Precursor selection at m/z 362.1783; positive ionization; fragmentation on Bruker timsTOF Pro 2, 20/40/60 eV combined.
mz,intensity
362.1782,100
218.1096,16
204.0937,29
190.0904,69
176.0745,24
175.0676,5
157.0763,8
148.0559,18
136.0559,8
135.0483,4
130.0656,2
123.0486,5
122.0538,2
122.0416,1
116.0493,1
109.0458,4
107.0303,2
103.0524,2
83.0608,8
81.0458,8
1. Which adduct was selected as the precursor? [M+H]+
2. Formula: C21H20FN5
3. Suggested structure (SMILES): C(NCc1c[nH]nc1-c1ccccc1)c1ccc(-n2ccnc2C)c(F)c1
